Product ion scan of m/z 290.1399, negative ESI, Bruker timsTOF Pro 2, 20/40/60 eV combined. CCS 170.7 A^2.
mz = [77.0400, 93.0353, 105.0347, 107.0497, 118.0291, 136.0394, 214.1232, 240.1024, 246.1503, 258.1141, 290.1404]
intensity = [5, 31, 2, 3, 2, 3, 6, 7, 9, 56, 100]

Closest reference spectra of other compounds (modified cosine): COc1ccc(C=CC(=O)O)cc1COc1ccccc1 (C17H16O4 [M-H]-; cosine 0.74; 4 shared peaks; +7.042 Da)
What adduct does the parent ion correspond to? [M-H]-
Formulas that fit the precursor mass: C16H21NO4 (+0.4 ppm), C13H22FNO5 (-3.5 ppm), C9H18FN7O3 (+5.7 ppm); 17 CHNOPSFCl formulas within 10 ppm
Suggest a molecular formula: C16H21NO4
Which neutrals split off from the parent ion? CH4O (methanol) to 258.1141, CO2 (carbon dioxide) to 246.1503
Substructures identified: carboxylic acid, amide, methoxy, benzene ring, piperidine
Propose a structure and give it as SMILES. COc1ccccc1C(=O)N1CCCCC1CCC(=O)O
